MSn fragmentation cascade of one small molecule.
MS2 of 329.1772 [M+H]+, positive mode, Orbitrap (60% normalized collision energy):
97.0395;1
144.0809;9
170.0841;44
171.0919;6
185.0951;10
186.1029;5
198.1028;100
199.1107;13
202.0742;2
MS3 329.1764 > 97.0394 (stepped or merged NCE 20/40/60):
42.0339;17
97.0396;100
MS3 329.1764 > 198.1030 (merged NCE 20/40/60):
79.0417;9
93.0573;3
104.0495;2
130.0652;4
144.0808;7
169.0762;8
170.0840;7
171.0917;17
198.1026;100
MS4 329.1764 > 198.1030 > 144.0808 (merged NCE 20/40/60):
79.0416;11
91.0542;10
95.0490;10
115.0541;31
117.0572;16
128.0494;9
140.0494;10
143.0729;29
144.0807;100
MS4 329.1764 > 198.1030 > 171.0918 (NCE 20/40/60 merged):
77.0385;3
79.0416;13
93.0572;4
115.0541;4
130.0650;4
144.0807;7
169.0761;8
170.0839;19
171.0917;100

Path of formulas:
C21H21N4+ -(C9H9N)-> C12H12N3+ -(C2H2N2)-> C10H10N+
C21H21N4+ -(C9H9N)-> C12H12N3+ -(CHN)-> C11H11N2+
What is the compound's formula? C21H20N4. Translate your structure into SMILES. c1ccc2c(CCNc3ccc(Nc4ccncc4)cc3)c[nH]c2c1. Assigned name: Serdemetan.
